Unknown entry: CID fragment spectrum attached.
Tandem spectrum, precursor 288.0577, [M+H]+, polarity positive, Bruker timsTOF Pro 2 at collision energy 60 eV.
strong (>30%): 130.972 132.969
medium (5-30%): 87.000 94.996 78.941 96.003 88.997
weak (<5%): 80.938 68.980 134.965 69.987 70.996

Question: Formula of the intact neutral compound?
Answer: C11H14ClN3O2S
Question: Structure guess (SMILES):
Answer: NC(=O)C1CN(Cc2ccc(Cl)s2)CC1C(N)=O
